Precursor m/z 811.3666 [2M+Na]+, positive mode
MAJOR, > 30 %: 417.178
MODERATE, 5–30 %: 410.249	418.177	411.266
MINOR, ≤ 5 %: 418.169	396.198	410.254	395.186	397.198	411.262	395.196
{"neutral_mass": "394.1893", "formula": "C23H26N2O4", "fragments": "417.178 C23H26N2NaO4+", "instrument": "Bruker timsTOF Pro 2", "collision_energy": "40 eV", "ccs": "280.1"}
